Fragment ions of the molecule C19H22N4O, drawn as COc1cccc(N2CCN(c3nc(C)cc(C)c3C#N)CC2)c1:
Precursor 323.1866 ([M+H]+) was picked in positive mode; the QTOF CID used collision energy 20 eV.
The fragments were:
strong (>30%): 323.1871 [C19H23N4O+] 174.1035 [C10H12N3+]
medium (5-30%): 176.1076 [C11H14NO+] 150.0921 [C9H12NO+]
weak (<5%): 148.0851 [C8H10N3+] 200.1187 [C12H14N3+]
CCS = 183.1
